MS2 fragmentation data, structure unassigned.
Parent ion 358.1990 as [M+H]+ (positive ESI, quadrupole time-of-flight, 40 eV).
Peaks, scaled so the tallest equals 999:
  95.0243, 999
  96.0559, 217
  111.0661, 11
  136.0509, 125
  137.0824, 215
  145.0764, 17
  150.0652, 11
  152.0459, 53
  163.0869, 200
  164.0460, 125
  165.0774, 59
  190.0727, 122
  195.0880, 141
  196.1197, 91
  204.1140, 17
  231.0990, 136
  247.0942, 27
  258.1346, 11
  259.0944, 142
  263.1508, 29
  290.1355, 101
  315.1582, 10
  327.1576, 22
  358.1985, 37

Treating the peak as [M+H]+ leaves a neutral of 358.1990 - 1.0073 = 357.1917 Da.
Even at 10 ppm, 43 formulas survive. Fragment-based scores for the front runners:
C14H32NO7P +0.2 ppm, 95%
C17H23N7O2 +1.1 ppm, 100%
C17H31N3OS2 +2.4 ppm, 93%
C15H28N5O3P -3.5 ppm, 95%
C16H27N3O6 +4.9 ppm, 95%
Chosen: C17H23N7O2. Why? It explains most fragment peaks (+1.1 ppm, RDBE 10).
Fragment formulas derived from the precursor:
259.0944 C11H11N6O2+, loss of C6H13N
231.0990 C10H11N6O+, loss of C7H13NO
195.0880 C8H11N4O2+, loss of C9H13N3
163.0869 C9H11N2O+, loss of C8H13N5O
137.0824 C6H9N4+, loss of C11H15N3O2
96.0559 C4H6N3+, loss of C13H18N4O2
95.0243 C4H3N2O+, loss of C13H21N5O
Interpreted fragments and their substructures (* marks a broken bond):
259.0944 *C(=O)C1Cn2c(C)nnc2CN1C(=O)c1ccnn1*
231.0990 *C1Cn2c(C)nnc2CN1C(=O)c1ccnn1*
195.0880 *C(=O)C1Cn2c(C)nnc2CN1C(*)=O
163.0869 *C(=O)c1ccnn1C1CCCC1
Hit: 7-(1-cyclopentyl-1H-pyrazole-5-carbonyl)-N,3-dimethyl-5H,6H,7H,8H-[1,2,4]triazolo[4,3-a]pyrazine-6-carboxamide, C17H23N7O2, CNC(=O)C1Cn2c(C)nnc2CN1C(=O)c1ccnn1C1CCCC1
